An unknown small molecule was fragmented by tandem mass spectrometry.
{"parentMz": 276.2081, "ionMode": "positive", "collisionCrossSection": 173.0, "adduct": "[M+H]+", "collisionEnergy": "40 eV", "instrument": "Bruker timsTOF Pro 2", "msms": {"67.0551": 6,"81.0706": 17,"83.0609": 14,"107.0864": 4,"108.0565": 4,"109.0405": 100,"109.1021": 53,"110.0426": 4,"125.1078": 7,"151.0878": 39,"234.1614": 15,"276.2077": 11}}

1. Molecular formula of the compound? C16H25N3O
2. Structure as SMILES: Cc1c(C(=O)NCC23CCC(CC2)C3)cnn1C(C)C
